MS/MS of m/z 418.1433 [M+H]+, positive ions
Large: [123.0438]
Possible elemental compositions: C11H25FN7O5PS (+0.2 ppm), C20H23N3O5S (+0.4 ppm), C12H24F5N3O5S (+0.8 ppm), C13H26ClF5N3O2P (-2.7 ppm), C13H17F6N7O2 (+3.0 ppm); 79 CHNOPSFCl formulas within 5 ppm. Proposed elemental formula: C20H23N3O5S. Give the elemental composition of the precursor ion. C20H24N3O5S+. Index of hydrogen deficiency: 11. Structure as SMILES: Cc1cc(C(=O)N2CCN(S(=O)(=O)c3ccc4c(c3)C(=O)NCC4)CC2)c(C)o1. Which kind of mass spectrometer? Orbitrap ID-X. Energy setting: 30% (normalized).
